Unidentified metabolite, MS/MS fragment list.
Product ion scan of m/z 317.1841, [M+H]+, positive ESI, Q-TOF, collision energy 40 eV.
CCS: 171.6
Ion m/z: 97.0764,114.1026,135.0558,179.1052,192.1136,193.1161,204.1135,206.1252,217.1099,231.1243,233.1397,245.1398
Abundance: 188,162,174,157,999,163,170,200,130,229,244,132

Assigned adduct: [M+H]+. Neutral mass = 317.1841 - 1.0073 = 316.1768 Da.
We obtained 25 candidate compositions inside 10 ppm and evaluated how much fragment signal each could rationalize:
C16H23F3N2O +1.8 ppm, 82%
C14H20N8O +2.6 ppm, 88%
C13H24N4O5 +6.8 ppm, 82%
C11H26F2N4O2S +7.5 ppm, 82%
Final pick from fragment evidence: C14H20N8O, at +2.6 ppm, RDBE 9.
Product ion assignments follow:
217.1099 C11H13N4O+, loss of C3H8N4
135.0558 C7H7N2O+, loss of C7H14N6
Answer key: 6-[1-(1-methyl-1H-1,2,3,4-tetrazol-5-yl)pyrrolidin-3-yl]-2-(pyrrolidin-1-yl)pyrimidin-4-ol (C14H20N8O); SMILES N1(c2nnnn2C)CCC(c2cc(O)nc(N3CCCC3)n2)C1
